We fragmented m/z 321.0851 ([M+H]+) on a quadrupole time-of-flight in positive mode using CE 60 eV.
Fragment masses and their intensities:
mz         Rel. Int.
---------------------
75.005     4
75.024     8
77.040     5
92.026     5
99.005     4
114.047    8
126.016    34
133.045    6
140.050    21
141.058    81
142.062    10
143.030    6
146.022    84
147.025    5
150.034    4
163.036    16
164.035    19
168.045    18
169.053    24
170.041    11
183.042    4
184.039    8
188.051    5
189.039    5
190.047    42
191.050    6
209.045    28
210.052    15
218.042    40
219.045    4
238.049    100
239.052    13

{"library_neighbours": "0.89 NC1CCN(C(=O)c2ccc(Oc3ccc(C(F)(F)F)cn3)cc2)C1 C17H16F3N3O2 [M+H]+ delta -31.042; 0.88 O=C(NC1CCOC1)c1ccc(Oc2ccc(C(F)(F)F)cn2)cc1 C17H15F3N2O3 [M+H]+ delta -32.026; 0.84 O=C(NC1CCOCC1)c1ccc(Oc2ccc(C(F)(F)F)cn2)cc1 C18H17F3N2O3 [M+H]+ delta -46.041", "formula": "C16H11F3N2O2", "fragments": "238.049 C12H7F3NO+; 210.052 C11H7F3N+; 209.045 C11H6F3N+; 169.053 C11H7NO+; 146.022 C6H3F3N+", "smiles": "C#CCNC(=O)c1ccc(Oc2ccc(C(F)(F)F)cn2)cc1"}
